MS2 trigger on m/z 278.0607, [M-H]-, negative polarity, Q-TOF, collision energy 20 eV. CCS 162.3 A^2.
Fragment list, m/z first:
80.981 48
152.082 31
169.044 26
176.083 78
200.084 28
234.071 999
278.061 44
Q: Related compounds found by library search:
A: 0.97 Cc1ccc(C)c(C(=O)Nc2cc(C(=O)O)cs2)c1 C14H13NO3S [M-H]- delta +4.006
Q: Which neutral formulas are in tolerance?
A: C12H13N3O3S (+0.8 ppm), C15H9F4N (+3.1 ppm), C8H12F2N5O2P (-6.1 ppm), C10H10FN7S (-8.1 ppm), C11H16Cl2FN3 (-9.2 ppm); 41 CHNOPSFCl formulas within 10 ppm
Q: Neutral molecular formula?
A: C12H13N3O3S
Q: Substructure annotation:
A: carboxylic acid; amide; thiophene; pyrazole
Q: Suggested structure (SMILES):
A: CCCn1nccc1C(=O)Nc1cc(C(=O)O)cs1
